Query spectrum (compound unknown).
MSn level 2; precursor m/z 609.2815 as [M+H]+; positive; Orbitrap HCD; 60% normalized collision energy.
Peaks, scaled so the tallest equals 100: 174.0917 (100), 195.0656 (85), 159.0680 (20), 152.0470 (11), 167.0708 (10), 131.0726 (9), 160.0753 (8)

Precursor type [M+H]+; M(neutral) = 609.2815 - 1.0073 = 608.2742 Da.
Formula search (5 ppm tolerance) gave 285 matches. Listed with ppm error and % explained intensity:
C34H44N2O4S2 0.0 ppm, 100%
C27H46Cl2N4O7 -0.2 ppm, 100%
C34H36N6O5 -0.8 ppm, 100%
C33H40N2O9 +1.4 ppm, 100%
Candidates C33H40N2O9 and C34H36N6O5 share identical fragment coverage; final call C33H40N2O9 (+1.4 ppm, RDBE 15).
Observed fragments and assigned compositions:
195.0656 C10H11O4+, loss of C23H30N2O5
174.0917 C11H12NO+, loss of C22H29NO8
167.0708 C9H11O3+, loss of C24H30N2O6
160.0753 C10H10NO+, loss of C23H31NO8
159.0680 C10H9NO+, loss of C23H32NO8
152.0470 C8H8O3+, loss of C25H33N2O6
131.0726 C9H9N+, loss of C24H32NO9
Assign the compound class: Alkaloids and derivatives / Yohimbine alkaloids
What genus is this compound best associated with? Rauvolfia
Best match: reserpine (C33H40N2O9), SMILES COC(=O)C1C2CC3c4[nH]c5cc(OC)ccc5c4CCN3CC2CC(OC(=O)c2cc(OC)c(OC)c(OC)c2)C1OC
